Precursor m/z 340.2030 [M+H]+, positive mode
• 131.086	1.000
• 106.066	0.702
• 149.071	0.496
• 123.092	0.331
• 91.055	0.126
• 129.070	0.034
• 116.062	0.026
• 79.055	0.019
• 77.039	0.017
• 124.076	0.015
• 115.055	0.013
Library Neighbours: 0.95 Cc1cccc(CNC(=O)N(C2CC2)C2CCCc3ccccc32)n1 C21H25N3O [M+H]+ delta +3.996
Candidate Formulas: C20H25N3O2 (+3.1 ppm), C17H26F5N (-8.3 ppm), C13H30FN5S2 (+9.0 ppm); 27 CHNOPSFCl formulas within 10 ppm
Formula: C20H25N3O2
Precursor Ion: C20H26N3O2+
Diagnostic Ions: 91.055 = benzyl/tropylium
Smiles: Cc1cccnc1CNC(=O)N(CCO)C1CCCc2ccccc21
Instrument: Bruker timsTOF Pro 2
Collision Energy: 40 eV
Ccs: 183.1
